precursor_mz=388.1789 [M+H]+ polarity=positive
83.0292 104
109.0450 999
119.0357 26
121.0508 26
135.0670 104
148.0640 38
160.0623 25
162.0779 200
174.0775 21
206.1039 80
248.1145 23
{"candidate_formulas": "C19H22FN5O3 (+2.5 ppm), C13H31Cl2N7S (-5.8 ppm), C18H26FNO7 (+5.9 ppm); 82 CHNOPSFCl formulas within 10 ppm", "formula": "C19H22FN5O3", "fragments": "206.1039 C9H12N5O+, 162.0779 C7H8N5+, 135.0670 C6H7N4+, 109.0450 C7H6F+", "smiles": "n1cnc2c(ncn2CC(O)COCc2ccccc2F)c1N1CCOCC1", "instrument": "Bruker timsTOF Pro 2", "collision_energy": "60 eV", "ccs": "188.9"}
